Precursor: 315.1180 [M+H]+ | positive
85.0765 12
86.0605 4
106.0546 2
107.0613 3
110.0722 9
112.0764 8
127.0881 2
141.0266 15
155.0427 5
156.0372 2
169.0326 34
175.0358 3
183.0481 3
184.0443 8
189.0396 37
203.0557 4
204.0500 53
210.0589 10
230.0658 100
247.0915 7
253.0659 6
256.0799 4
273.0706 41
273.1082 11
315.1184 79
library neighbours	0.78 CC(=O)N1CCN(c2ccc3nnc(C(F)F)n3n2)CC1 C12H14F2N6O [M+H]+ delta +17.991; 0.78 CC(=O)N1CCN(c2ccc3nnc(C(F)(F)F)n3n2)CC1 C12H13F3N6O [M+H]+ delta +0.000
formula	C12H13F3N6O
groups	lactam, trifluoromethyl
smiles	n1nc2ccc(N3CCNC(=O)CC3C)nn2c1C(F)(F)F
instrument	Bruker timsTOF Pro 2
collision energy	40 eV
ccs	164.9
